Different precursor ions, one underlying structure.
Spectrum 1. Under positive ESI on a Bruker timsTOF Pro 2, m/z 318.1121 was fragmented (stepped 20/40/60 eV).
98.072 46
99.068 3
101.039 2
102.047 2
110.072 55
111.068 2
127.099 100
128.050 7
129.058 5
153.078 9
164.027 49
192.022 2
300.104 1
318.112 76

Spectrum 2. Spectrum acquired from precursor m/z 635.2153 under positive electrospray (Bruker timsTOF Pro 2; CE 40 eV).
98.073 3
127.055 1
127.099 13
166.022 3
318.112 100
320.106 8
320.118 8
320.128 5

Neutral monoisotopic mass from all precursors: 317.1048 from 318.1121 as [M+H]+; 317.1040 from 635.2153 as [2M+H]+.
Formula: C15H16ClN5O
Fragments: from the [2M+H]+ precursor, 318.112 C15H17ClN5O+; 127.099 C5H11N4+
Smiles: Cc1nnc(CNC(=O)Cc2c[nH]c3cc(Cl)ccc23)n1C
